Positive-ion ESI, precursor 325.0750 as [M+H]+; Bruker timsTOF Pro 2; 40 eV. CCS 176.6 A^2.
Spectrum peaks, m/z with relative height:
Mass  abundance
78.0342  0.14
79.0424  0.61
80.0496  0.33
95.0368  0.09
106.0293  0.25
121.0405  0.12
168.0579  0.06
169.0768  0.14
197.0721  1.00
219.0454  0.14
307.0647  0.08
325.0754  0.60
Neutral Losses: H2O (water) to 307.0647
Formula: C18H13ClN2O2
Groups: amide; benzene ring; pyridine; aryl chloride
Smiles: O=C(Nc1ccc(Oc2ccccc2Cl)cc1)c1cccnc1
